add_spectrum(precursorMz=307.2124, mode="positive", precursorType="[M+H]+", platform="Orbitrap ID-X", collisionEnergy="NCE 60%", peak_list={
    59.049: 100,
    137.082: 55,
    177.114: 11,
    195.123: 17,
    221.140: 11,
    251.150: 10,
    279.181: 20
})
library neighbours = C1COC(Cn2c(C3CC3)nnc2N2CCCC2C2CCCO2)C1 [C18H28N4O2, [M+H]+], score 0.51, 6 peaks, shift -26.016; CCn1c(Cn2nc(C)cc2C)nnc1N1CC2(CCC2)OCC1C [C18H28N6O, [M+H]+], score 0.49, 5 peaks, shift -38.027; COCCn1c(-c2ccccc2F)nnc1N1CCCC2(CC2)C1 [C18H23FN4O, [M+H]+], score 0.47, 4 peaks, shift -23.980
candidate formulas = C16H34OS2 (+0.1 ppm), C16H26N4O2 (-1.5 ppm), C15H30O6 (+2.9 ppm), C9H26N10S (-3.7 ppm); 6 CHNOPSFCl formulas within 5 ppm
formula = C16H26N4O2
precursor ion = C16H27N4O2+
groups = methoxy, morpholine
smiles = COCCn1c(C2CCC2)nnc1N1CCOC2(CCC2)C1
